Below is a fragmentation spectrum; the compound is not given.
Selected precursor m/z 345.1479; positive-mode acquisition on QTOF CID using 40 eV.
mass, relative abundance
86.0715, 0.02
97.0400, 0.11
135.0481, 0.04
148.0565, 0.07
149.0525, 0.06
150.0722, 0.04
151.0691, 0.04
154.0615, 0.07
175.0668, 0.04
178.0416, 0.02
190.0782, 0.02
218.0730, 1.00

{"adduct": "[M+H]+", "neutral_mass": "344.1397", "precursor_ion": "C16H18FN6O2+", "fragments": "218.0730 C11H9FN3O+; 175.0668 C10H8FN2+; 154.0615 C6H8N3O2+; 97.0400 C4H5N2O+", "formula": "C16H17FN6O2", "rdbe": "11", "groups": "urea; benzene ring; pyrazole; aryl fluoride", "smiles": "Cc1nc(CN(C)C(=O)Nc2cc(C)n(-c3cccc(F)c3)n2)no1"}
